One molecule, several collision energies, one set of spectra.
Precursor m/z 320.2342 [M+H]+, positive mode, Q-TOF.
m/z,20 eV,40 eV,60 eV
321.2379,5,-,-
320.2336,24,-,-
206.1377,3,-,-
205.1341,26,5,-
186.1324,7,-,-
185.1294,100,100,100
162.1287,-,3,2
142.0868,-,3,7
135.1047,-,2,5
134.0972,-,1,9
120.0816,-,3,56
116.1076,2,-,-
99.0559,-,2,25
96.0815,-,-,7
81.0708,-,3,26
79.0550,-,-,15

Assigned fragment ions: 205.1341 C12H17N2O+, 185.1294 C9H17N2O2+, 120.0816 C8H10N+, 99.0559 C4H7N2O+, 81.0708 C6H9+, 79.0550 C6H7+. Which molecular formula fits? C18H29N3O2. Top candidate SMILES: CCN(CCNC(=O)N1CC(C)C(CO)C1)c1ccccc1C. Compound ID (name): (3S,4S)-N-{2-[ethyl(2-methylphenyl)amino]ethyl}-3-(hydroxymethyl)-4-methylpyrrolidine-1-carboxamide.
